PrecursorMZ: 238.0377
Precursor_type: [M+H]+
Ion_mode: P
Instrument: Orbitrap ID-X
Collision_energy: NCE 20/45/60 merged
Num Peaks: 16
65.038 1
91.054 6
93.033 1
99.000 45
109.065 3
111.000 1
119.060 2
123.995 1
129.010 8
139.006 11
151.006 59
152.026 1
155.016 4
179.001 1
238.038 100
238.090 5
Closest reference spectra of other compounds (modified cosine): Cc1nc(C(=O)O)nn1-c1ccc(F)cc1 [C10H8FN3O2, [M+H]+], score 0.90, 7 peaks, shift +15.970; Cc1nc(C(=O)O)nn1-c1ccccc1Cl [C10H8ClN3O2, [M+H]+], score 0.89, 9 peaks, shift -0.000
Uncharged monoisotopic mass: 237.0305
What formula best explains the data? C10H8ClN3O2
Which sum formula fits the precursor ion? C10H9ClN3O2+
Output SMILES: Cc1nc(C(=O)O)nn1-c1ccc(Cl)cc1
